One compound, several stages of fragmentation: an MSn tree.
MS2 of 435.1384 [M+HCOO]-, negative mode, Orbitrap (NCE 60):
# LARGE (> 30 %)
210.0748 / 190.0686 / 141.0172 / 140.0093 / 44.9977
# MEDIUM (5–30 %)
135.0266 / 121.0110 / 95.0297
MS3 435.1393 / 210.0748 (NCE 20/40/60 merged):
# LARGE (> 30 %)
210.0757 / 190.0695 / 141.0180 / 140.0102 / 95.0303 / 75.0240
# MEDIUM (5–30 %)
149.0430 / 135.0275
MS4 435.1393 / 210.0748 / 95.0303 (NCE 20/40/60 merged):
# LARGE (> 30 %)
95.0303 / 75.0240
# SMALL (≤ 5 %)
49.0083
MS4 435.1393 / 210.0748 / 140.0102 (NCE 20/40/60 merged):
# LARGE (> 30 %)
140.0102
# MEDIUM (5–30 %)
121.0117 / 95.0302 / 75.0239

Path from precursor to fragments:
C21H24FN2O5S-, minus C10H11NO5 gives C11H13FNS-, minus C5H9NS gives C6H4F-
C21H24FN2O5S-, minus C10H11NO5 gives C11H13FNS-, minus C4H8N gives C7H5FS-
{"formula": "C20H23FN2O3S", "smiles": "c1cccc(F)c1C1CCN(C(=O)Nc2ccc(OC)c(OC)c2)CCS1"}
